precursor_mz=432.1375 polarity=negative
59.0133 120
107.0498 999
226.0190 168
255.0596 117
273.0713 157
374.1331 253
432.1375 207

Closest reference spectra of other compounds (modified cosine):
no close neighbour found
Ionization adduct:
[M-H]-
Formula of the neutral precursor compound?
C24H23N3O3S
What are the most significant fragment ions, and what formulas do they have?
374.1331 C22H20N3OS-, 255.0596 C14H11N2OS-, 107.0498 C7H7O-, 59.0133 C2H3O2-
Give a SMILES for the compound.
CCN1C(=O)c2cccnc2Sc2cc(CNC(=O)COc3cccc(C)c3)ccc21
Compound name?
N-[(6-ETHYL-5-OXO-5,6-DIHYDROPYRIDO[2,3-B][1,5]BENZOTHIAZEPIN-9-YL)METHYL]-2-(3-METHYLPHENOXY)ACETAMIDE
MS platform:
Orbitrap ID-X
Energy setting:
merged NCE 20/30/60
